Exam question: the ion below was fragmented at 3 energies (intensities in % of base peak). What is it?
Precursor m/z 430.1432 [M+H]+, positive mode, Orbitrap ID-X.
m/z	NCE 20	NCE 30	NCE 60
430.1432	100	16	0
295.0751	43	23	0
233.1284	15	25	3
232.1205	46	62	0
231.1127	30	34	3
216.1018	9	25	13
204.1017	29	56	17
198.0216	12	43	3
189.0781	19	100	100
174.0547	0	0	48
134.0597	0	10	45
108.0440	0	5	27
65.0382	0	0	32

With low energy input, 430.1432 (C21H24N3O5S+) is the prominent product ion; with high energy input, 189.0781 (C11H11NO2+) is.
Fragments: 233.1284 C13H17N2O2+; 232.1205 C13H16N2O2+; 231.1127 C13H15N2O2+; 216.1018 C13H14NO2+; 204.1017 C12H14NO2+; 198.0216 C8H8NO3S+; 189.0781 C11H11NO2+; 174.0547 C10H8NO2+
Formula: C21H23N3O5S
Name: N-[4-({5-METHOXY-1-METHYL-2-OXO-1,2-DIHYDROSPIRO[INDOLE-3,3'-PYRROLIDIN]-1'-YL}SULFONYL)PHENYL]ACETAMIDE
Smiles: COc1ccc2c(c1)C1(CCN(S(=O)(=O)c3ccc(NC(C)=O)cc3)C1)C(=O)N2C
